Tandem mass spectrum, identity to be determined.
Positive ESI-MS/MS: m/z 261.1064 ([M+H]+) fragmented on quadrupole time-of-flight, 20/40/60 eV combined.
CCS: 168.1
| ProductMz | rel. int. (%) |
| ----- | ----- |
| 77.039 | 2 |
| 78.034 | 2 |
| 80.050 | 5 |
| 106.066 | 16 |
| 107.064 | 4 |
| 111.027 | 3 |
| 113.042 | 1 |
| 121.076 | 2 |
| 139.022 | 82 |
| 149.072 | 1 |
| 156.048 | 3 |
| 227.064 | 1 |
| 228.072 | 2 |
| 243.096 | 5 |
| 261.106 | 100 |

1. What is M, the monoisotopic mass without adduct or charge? 260.0983
2. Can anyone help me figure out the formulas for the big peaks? 243.096 C14H15N2S+; 139.022 C7H7OS+; 106.066 C7H8N+; 80.050 C5H6N+
3. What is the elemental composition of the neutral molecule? C14H16N2OS
4. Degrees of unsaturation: 8
5. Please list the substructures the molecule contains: amide; pyridine; thiophene
6. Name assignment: 4,5-dimethyl-N-[1-(pyridin-3-yl)ethyl]thiophene-2-carboxamide
7. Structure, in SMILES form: c1cncc(C(C)NC(=O)c2cc(C)c(C)s2)c1
